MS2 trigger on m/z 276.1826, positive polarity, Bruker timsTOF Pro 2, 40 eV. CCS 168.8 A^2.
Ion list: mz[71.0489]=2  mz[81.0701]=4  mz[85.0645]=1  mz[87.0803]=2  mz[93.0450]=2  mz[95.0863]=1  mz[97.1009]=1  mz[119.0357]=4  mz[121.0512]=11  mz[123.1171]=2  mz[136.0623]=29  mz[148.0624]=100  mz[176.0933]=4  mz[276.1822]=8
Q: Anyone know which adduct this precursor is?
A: [M+H]+
Q: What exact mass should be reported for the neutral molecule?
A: 275.1746
Q: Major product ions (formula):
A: 176.0933 C8H10N5+; 148.0624 C6H6N5+; 136.0623 C5H6N5+; 121.0512 C5H5N4+; 81.0701 C6H9+
Q: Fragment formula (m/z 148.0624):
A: C6H6N5+
Q: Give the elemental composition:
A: C14H21N5O
Q: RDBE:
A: 7
Q: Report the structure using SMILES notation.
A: c12cn[nH]c1ncnc2NCC1CCOC1C(C)(C)C
